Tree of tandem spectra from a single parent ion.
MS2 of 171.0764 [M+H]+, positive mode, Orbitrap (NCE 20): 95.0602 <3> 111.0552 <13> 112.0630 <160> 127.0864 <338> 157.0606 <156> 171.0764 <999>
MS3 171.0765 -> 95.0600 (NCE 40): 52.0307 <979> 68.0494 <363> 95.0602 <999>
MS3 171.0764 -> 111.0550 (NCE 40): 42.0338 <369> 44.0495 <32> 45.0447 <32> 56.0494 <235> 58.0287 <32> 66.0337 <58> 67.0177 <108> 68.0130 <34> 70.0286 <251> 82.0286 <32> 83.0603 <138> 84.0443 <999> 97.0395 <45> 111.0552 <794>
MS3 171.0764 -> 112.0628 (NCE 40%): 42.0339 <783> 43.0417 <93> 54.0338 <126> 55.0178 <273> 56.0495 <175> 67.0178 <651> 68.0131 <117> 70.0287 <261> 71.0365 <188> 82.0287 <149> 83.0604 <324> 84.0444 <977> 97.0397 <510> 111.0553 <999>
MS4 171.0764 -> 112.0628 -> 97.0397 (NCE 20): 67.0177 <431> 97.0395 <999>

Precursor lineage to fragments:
C7H11N2O3+ -(C2H4O3)-> C5H7N2+
C7H11N2O3+ -(C2H4O2)-> C5H7N2O+
C7H11N2O3+ -(C2H3O2)-> C5H8N2O+ -(CH3)-> C4H5N2O+
FORMULA	C7H10N2O3
SMILES	COc1c(C(=O)O)c(C)nn1C
NAME	5-methoxy-1,3-dimethyl-1H-pyrazole-4-carboxylic acid
